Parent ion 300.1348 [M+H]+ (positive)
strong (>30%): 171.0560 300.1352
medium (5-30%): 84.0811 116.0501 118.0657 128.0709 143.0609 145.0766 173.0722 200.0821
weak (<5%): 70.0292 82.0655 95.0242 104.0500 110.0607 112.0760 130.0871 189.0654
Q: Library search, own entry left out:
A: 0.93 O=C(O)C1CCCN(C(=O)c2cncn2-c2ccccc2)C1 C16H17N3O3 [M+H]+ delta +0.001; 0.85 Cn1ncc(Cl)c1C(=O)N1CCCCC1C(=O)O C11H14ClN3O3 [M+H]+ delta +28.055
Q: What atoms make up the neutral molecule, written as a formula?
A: C16H17N3O3
Q: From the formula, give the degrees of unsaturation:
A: 10
Q: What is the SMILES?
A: CC1(C(=O)O)CCN(C(=O)c2cncn2-c2ccccc2)C1
Q: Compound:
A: 3-methyl-1-(1-phenyl-1H-imidazole-5-carbonyl)pyrrolidine-3-carboxylic acid
Q: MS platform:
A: Bruker timsTOF Pro 2
Q: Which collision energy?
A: 40 eV
Q: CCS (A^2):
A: 168.3
